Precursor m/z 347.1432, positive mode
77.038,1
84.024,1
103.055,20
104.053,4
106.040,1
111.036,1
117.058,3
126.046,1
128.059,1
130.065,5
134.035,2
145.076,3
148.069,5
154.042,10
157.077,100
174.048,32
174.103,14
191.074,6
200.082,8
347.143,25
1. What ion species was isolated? [M+H]+
2. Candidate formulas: C16H16F2N6O (+1.6 ppm), C15H21ClF2N4O (-3.7 ppm), C9H27N6O2PS2 (-4.4 ppm), C15H24Cl2N4O (+9.3 ppm); 78 CHNOPSFCl formulas within 10 ppm
3. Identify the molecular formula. C16H16F2N6O
4. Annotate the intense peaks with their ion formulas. 200.082 C11H10N3O+; 191.074 C6H9F2N4O+; 174.048 C6H6F2N3O+; 157.077 C10H9N2+; 154.042 C6H5FN3O+
5. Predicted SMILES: O=C(NCc1ncc(-c2ccccc2)[nH]1)Nc1ccn(CC(F)F)n1
6. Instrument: Bruker timsTOF Pro 2
7. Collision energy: 20/40/60 eV combined
8. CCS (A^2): 185.8
